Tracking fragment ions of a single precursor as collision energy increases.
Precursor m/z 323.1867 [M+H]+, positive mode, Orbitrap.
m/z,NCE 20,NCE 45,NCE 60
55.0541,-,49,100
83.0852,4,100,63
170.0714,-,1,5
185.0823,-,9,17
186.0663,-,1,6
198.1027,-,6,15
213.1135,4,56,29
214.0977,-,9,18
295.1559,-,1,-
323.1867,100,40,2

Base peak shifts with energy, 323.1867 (C19H23N4O+) first, then 55.0541 (C4H7+) at the top of the ramp.
{"fragments": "213.1135 C12H13N4+; 185.0823 C10H9N4+; 83.0852 C6H11+; 55.0541 C4H7+", "formula": "C19H22N4O", "smiles": "c1(-c2ccnn2CC)cccc(-c2noc(C3CCCCC3)n2)c1", "name": "5-cyclohexyl-3-[3-(1-ethyl-1H-pyrazol-5-yl)phenyl]-1,2,4-oxadiazole"}
